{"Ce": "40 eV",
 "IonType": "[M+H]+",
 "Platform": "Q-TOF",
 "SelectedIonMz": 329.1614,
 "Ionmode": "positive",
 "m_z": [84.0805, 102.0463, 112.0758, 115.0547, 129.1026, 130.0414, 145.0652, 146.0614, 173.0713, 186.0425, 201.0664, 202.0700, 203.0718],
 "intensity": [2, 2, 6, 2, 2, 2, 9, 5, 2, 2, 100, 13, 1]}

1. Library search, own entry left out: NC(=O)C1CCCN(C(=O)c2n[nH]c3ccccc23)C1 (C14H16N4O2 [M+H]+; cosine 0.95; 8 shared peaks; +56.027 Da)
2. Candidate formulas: C11H26Cl2N6O (-1.2 ppm), C17H20N4O3 (+1.8 ppm), C13H16N10O (+10.0 ppm); 45 CHNOPSFCl formulas within 10 ppm
3. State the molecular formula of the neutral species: C17H20N4O3
4. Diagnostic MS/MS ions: 84.0805 = tetrahydropyridinium (piperidine type)
5. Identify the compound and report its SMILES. COc1cccc(-c2cc(C(=O)N3CCC(C(N)=O)CC3)[nH]n2)c1
